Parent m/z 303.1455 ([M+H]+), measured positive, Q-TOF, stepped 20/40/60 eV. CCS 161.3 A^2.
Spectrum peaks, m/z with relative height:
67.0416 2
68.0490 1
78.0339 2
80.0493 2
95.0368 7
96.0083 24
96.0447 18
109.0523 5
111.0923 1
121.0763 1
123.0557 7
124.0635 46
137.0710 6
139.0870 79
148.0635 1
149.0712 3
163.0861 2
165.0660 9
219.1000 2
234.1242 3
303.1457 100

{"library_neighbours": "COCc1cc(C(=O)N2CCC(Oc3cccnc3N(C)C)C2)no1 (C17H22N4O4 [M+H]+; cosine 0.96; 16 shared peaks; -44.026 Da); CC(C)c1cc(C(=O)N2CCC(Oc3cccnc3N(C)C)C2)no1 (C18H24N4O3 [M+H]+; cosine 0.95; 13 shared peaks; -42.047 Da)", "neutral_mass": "302.1379", "formula": "C15H18N4O3", "fragments": "165.0660 C8H9N2O2+, 149.0712 C8H9N2O+, 139.0870 C7H11N2O+, 137.0710 C7H9N2O+, 124.0635 C6H8N2O+, 123.0557 C6H7N2O+, 96.0447 C5H6NO+, 96.0083 C4H2NO2+", "smiles": "CN(C)c1ncccc1OC1CCN(C(=O)c2ccon2)C1"}
